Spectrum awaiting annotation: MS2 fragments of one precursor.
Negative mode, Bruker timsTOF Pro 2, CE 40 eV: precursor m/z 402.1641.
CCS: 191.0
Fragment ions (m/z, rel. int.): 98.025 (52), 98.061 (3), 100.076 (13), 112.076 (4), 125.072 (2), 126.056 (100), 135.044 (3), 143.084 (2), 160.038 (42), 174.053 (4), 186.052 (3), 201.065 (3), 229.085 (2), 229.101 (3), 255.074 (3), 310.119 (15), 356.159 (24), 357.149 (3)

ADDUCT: [M+HCOO]-
NEUTRAL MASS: 357.1664
PRECURSOR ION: C18H23F3N3O4-
FRAGMENTS: 356.159 C17H21F3N3O2-, 160.038 C7H5F3N-, 126.056 C6H8NO2-, 100.076 C5H10NO-, 98.025 C4H4NO2-
NEUTRAL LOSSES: CH2O2 (formic acid from the adduct) to 356.159
FORMULA: C17H22F3N3O2
RDBE: 7
GROUPS: alcohol; aniline nitrogen; urea; benzene ring; pyrrolidine; trifluoromethyl
NAME: 3-[1-(hydroxymethyl)cyclobutyl]-1-{1-[2-(trifluoromethyl)phenyl]pyrrolidin-3-yl}urea
SMILES: O=C(NC1CCN(c2ccccc2C(F)(F)F)C1)NC1(CO)CCC1
